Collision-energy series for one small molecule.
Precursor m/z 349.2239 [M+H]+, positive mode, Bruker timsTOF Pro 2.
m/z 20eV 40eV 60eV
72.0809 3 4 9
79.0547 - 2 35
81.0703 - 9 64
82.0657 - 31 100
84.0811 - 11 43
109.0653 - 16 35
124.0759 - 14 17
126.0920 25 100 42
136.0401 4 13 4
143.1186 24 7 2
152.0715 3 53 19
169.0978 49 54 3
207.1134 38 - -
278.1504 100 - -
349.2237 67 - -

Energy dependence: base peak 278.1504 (C14H20N3O3+) at low CE -> 82.0657 (C5H8N+) at high CE.
- Note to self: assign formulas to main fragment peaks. 278.1504 C14H20N3O3+, 207.1134 C11H15N2O2+, 169.0978 C8H13N2O2+, 152.0715 C8H10NO2+, 143.1186 C7H15N2O+, 136.0401 C7H6NO2+, 126.0920 C7H12NO+, 124.0759 C7H10NO+
- What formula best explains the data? C18H28N4O3
- Structure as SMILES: NC(=O)CC1CCN(C(=O)NCC(c2ccco2)N2CCCC2)CC1
